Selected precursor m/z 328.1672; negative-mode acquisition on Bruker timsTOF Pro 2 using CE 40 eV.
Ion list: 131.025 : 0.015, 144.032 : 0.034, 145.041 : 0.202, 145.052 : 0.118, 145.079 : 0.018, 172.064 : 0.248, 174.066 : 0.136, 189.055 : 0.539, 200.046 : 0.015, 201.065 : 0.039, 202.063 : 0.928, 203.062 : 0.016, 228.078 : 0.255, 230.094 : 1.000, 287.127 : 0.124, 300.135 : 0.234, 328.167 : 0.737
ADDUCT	[M-H]-
FORMULA	C18H23N3O3
SMILES	CN(C(=O)c1ccc2c(c1)[nH]c(=O)n2C1CC1)C1(C)CCOCC1
